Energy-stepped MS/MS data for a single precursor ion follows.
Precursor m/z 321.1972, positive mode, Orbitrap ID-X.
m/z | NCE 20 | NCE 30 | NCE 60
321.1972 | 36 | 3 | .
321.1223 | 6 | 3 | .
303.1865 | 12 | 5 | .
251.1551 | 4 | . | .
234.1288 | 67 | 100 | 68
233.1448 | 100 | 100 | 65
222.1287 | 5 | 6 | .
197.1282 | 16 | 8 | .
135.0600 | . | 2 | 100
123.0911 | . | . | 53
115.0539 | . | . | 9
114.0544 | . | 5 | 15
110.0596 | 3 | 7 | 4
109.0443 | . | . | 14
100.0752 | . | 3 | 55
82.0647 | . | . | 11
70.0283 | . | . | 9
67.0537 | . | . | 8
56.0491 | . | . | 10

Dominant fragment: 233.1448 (C14H18FN2+) at low energy, 135.0600 (C9H8F+) at high energy.
Q: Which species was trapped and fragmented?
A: [M+H]+
Q: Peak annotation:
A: 303.1865 C18H24FN2O+, 234.1288 C14H17FNO+, 233.1448 C14H18FN2+, 197.1282 C10H17N2O2+, 135.0600 C9H8F+, 123.0911 C7H11N2+, 109.0443 C7H6F+, 100.0752 C5H10NO+
Q: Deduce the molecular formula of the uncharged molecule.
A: C18H25FN2O2
Q: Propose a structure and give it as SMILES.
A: CC(C)C(=O)NCC(Cc1cccc(F)c1)N1CCCCC1=O
